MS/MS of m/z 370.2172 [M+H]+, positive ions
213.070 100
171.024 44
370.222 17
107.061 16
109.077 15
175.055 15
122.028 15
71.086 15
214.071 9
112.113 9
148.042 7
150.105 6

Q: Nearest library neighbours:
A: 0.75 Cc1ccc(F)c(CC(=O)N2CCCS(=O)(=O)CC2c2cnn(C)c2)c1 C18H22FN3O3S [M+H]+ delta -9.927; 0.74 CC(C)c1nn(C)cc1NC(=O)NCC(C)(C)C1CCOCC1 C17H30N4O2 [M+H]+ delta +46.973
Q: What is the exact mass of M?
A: 369.2086
Q: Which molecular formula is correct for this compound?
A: C18H31N3O3S
Q: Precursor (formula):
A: C18H32N3O3S+
Q: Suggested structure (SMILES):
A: S1(=O)(=O)CCCN(C(=O)CC(CC)CCCC)C(c2cnn(C)c2)C1
Q: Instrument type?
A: Bruker timsTOF Pro 2
Q: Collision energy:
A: 40 eV
Q: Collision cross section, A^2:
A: 277.9
